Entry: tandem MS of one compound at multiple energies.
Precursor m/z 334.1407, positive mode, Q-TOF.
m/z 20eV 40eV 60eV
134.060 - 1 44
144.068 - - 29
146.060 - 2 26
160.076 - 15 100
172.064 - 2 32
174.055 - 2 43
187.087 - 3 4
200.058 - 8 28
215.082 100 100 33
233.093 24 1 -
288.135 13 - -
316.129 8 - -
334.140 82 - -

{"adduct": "[M+H]+", "fragments": "288.135 C15H18N3O3+; 215.082 C12H11N2O2+; 200.058 C11H8N2O2+; 172.064 C10H8N2O+; 144.068 C9H8N2+", "formula": "C16H19N3O5", "smiles": "C(NC(=O)c1nc(-c2cccc(OC)c2)[nH]c1C)C(C)(O)C(=O)O", "name": "2-hydroxy-3-{[2-(3-methoxyphenyl)-5-methyl-1H-imidazol-4-yl]formamido}-2-methylpropanoic acid"}
